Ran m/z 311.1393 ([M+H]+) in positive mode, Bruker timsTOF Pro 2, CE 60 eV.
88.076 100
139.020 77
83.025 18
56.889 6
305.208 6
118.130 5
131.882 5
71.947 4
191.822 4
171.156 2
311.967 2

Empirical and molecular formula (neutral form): C15H19FN2O4
Molecular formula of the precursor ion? C15H20FN2O4+
Main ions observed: 139.020 C7H4FO2+; 88.076 C4H10NO+
Rings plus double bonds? 7
Molecular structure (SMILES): CCC(NC(=O)c1c(O)cccc1F)C(=O)N1CCOCC1
